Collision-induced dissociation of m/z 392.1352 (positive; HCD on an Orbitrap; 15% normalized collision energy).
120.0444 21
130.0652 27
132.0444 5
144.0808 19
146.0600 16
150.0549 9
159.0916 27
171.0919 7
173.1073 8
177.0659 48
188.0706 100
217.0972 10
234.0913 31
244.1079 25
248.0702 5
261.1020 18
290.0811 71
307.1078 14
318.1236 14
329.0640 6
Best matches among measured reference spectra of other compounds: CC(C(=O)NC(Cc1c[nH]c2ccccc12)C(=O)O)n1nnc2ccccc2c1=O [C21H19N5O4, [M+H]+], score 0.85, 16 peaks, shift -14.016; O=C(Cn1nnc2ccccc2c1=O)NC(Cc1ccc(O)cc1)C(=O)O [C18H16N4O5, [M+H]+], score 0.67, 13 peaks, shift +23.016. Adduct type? [M+H]+. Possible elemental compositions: C20H17N5O4 (-0.3 ppm), C10H21ClF3N9S (-0.5 ppm), C13H22F4N3O4P (-1.2 ppm), C15H26ClF3NO3P (-3.0 ppm), C21H18FN5S (+3.1 ppm); 63 CHNOPSFCl formulas within 5 ppm. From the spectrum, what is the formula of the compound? C20H17N5O4. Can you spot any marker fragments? 159.0916 = tryptophan immonium; 130.0652 = indolylmethyl (quinolinium). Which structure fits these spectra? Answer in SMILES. O=C(O)C(Cc1c[nH]c2ccccc12)NC(=O)Cn1nnc2ccccc2c1=O.
